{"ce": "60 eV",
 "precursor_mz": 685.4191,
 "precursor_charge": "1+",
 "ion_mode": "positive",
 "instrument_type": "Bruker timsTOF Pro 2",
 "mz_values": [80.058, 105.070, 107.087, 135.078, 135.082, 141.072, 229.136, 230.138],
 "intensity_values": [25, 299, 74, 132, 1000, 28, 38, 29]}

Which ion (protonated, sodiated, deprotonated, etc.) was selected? [2M+H]+
What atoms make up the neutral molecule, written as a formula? C19H26N4O2
What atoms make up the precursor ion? C38H53N8O4+
Rings/DBs: 9
Proposed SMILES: O(C)c1ccc(C)cc1CNC1CCC(=O)N(C)C1c1ccnn1C
